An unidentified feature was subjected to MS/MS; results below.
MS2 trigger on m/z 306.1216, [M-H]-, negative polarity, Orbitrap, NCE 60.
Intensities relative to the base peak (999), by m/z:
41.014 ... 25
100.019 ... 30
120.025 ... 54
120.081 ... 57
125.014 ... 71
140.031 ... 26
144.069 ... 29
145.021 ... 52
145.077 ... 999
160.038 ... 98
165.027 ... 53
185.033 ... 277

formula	C16H16F3N3
smiles	c1cccc(N=C(N)Nc2cc(C)cc(C)c2)c1C(F)(F)F
name	1A-116
